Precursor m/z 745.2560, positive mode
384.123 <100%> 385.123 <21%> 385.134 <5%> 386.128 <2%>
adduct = [2M+Na]+
neutral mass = 361.1326
formula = C19H20FNO5
precursor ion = C38H40F2N2NaO10+
instrument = Bruker timsTOF Pro 2
collision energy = 20 eV
ccs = 272.4
